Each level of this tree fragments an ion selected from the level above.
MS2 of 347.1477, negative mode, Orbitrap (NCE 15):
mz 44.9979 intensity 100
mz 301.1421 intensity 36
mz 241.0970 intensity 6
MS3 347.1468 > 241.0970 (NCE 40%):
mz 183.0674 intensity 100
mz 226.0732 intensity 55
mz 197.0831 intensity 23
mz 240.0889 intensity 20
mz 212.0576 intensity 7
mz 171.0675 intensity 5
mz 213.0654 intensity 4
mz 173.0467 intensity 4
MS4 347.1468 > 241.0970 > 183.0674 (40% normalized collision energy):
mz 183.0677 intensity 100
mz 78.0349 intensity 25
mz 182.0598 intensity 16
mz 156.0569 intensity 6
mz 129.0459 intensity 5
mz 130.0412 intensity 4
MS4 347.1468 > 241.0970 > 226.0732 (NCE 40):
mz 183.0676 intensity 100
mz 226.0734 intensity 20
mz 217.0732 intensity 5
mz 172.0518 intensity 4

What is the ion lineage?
C15H19N6O4- -(C3H8NO3)-> C12H11N5O- -(CH3)-> C11H8N5O-
ADDUCT: [M+HCOO]-
FORMULA: C14H18N6O2
SMILES: CCn1nccc1CN(CCO)c1ncnc2onc(C)c12
